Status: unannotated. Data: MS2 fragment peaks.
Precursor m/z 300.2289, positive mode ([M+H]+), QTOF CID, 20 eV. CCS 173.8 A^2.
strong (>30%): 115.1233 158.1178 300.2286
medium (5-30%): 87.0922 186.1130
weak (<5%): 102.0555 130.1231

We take [M+H]+, so the intact neutral weighs 300.2289 - 1.0073 = 299.2216 Da.
Filtering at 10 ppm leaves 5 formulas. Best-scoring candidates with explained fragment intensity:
C15H29N3O3 +2.4 ppm, 100%
C13H26FN7 -5.8 ppm, 61%
C8H26FN9O2 +7.6 ppm, 62%
C10H27F2N7O -9.7 ppm, 62%
Fragment-based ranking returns C15H29N3O3; error = +2.4 ppm, RDBE = 3.
Major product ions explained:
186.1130 C9H16NO3+, loss of C6H14N2
158.1178 C8H16NO2+, loss of C7H14N2O
115.1233 C6H15N2+, loss of C9H15NO3
87.0922 C4H11N2+, loss of C11H19NO3
Observed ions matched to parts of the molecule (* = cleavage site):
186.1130 *C(=O)C(CC(C)C)NC(=O)COC
158.1178 *C(CC(C)C)NC(=O)COC
115.1233 *N1CCC(N(C)C)C1
Assigned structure COCC(=O)NC(CC(C)C)C(=O)N1CCC(N(C)C)C1; molecular formula C15H29N3O3.
